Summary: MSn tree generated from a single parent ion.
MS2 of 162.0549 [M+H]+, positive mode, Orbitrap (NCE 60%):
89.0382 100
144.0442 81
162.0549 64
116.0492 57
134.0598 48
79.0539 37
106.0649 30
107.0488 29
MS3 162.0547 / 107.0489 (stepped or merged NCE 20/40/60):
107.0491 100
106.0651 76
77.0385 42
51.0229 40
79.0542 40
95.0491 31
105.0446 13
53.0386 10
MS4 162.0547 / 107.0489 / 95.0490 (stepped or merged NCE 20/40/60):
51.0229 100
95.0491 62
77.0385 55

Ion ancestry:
C9H8NO2+, minus C2HNO gives C7H7O+, minus C gives C6H7O+
Determine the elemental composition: C9H7NO2. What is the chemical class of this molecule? Quinolines and derivatives. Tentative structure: Oc1cnc2c(O)cccc2c1. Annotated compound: Jineol. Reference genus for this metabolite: Scolopendra.
